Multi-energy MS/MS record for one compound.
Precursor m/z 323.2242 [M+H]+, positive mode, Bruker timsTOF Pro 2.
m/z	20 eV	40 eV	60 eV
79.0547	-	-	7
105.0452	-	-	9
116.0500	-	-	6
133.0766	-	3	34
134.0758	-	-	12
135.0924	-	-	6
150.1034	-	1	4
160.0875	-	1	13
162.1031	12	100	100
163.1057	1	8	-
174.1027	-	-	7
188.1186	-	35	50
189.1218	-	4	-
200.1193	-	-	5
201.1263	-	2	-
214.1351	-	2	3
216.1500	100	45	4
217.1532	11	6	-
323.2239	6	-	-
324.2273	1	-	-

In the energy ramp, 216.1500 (C13H18N3+) starts as the base peak and 162.1031 (C9H12N3+) ends as it.
1. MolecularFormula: C20H26N4
2. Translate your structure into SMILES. CN(c1ccccc1)C1CCN(c2ncc3c(n2)CCCC3)CC1
